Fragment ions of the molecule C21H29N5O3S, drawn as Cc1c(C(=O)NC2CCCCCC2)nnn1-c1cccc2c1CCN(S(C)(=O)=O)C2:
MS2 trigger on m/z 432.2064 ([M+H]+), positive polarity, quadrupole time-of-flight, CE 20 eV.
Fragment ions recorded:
336.114:100[C14H18N5O3S+] 432.207:91[C21H30N5O3S+] 319.087:23[C14H15N4O3S+] 265.101:13 404.202:12 308.107:10 291.081:7 186.116:6 266.100:5 376.206:4 251.085:3
